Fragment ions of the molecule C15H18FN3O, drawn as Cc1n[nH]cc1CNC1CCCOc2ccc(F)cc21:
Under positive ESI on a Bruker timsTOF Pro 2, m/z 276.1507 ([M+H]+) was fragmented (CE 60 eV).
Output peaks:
intense (30-100%): m/z 95.0608, 109.0450
moderate (5-30%): m/z 68.0494, 77.0383, 83.0286, 97.0455, 115.0542, 125.0400
CCS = 164.1
